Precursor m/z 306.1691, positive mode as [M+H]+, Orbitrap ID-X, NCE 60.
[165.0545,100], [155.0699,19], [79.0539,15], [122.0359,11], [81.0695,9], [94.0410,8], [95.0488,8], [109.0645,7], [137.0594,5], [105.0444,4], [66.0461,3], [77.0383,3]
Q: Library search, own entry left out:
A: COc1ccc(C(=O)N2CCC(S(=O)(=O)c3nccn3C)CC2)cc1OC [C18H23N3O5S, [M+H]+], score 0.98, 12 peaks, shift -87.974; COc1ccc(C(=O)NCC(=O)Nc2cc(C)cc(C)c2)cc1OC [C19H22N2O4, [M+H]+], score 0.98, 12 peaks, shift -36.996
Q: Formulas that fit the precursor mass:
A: C11H24N5O3P (+0.5 ppm), C12H23F4NO3 (+1.4 ppm), C18H24FNS (+1.6 ppm), C15H25F2NOS (-2.2 ppm), C17H23NO4 (-2.9 ppm); 8 CHNOPSFCl formulas within 5 ppm
Q: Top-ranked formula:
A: C17H23NO4
Q: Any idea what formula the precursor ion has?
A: C17H24NO4+
Q: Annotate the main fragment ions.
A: 165.0545 C9H9O3+; 137.0594 C8H9O2+; 122.0359 C7H6O2+; 109.0645 C7H9O+; 95.0488 C6H7O+; 94.0410 C6H6O+; 81.0695 C6H9+; 79.0539 C6H7+
Q: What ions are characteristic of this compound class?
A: 77.0383 = phenyl
Q: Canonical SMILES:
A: COc1ccc(C(=O)N2CCOC3CCCCC32)cc1OC
